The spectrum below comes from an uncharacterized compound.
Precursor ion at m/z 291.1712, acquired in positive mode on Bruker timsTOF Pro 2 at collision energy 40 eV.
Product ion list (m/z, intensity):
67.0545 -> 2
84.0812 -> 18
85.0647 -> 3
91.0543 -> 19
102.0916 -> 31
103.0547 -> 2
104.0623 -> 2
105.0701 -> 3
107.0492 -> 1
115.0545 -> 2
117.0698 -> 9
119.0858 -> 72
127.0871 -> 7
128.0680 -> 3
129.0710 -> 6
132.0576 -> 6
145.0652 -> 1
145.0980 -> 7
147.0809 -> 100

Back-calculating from [M+H]+, 291.1712 - 1.0073 yields a neutral mass of 290.1639 Da.
10 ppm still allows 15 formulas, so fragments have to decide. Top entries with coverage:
C16H22N2O3 +3.0 ppm, 99%
C10H23N6O2P +6.6 ppm, 58%
C9H19FN8O2 +8.4 ppm, 96%
C11H20F2N6O -9.5 ppm, 58%
In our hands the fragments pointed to C16H22N2O3: +3.0 ppm, RDBE 7.
MS2 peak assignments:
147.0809 C10H11O+, loss of C6H12N2O2
127.0871 C6H11N2O+, loss of C10H12O2
119.0858 C9H11+, loss of C7H12N2O3
117.0698 C9H9+, loss of C7H14N2O3
102.0916 C5H12NO+, loss of C11H11NO2
91.0543 C7H7+, loss of C9H16N2O3; benzyl/tropylium
84.0812 C5H10N+, loss of C11H13NO3
Which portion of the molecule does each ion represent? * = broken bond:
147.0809 *C1CCOc2c(C)cccc21
127.0871 *CC1CCCN1C(=O)N*
102.0916 *N1CCCC1CO
91.0543 *c1cccc(C)c1*
The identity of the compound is N(C(=O)N1CCCC1CO)C1CCOc2c(C)cccc21, formula C16H22N2O3.
